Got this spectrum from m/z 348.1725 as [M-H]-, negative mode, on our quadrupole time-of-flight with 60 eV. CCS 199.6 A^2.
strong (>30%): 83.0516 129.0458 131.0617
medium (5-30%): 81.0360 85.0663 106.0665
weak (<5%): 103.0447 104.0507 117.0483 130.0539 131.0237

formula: C21H23N3O2
smiles: O=C(Cc1c[nH]c2ncccc12)Nc1ccc(COC2CCCC2)cc1
